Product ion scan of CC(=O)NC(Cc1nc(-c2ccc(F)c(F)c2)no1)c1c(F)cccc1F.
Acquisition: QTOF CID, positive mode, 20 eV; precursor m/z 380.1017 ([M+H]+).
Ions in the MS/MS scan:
strong (>30%): 167.031 321.066 [C16H9F4N2O+]
medium (5-30%): 142.047 184.058 380.103 [C18H14F4N3O2+]
weak (<5%): 181.022
Collision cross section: 183.2
